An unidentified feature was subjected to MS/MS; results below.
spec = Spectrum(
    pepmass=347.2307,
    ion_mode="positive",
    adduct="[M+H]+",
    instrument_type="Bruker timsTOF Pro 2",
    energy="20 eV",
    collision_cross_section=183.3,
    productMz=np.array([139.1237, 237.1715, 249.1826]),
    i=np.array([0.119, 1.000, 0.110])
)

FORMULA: C16H26N8O
SMILES: CCc1noc(C(C)N2CCN(C(C)c3nnnn3C3CC3)CC2)n1
